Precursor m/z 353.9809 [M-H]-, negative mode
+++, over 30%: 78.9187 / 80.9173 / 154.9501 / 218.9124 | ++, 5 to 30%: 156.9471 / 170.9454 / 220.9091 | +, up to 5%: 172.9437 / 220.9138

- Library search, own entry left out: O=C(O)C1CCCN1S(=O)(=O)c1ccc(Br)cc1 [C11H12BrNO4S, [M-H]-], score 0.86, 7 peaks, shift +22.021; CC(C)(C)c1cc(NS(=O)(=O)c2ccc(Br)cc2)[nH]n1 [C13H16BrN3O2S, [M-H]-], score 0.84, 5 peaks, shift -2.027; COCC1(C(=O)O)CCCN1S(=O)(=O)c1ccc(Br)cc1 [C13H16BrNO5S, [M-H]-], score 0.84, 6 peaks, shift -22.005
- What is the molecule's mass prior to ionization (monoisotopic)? 354.9878
- Composition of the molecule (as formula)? C14H14BrNO3S
- State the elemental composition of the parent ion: C14H13BrNO3S-
- Rings/DBs: 8
- Connectivity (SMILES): O=S(=O)(Nc1ccc(OCC)cc1)c1ccc(Br)cc1
- Name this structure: 4-bromo-N-(4-ethoxyphenyl)benzene-1-sulfonamide
- Instrument: Bruker timsTOF Pro 2
- Collision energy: 60 eV
- CCS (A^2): 174.7
